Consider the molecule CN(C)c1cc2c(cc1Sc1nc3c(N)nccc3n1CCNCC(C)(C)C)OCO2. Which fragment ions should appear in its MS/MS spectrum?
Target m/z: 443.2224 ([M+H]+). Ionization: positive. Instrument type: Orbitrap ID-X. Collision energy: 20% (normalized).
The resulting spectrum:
dominant: m/z 165.078; 443.222
intermediate: m/z 330.102
minor: m/z 164.071; 193.054; 278.144
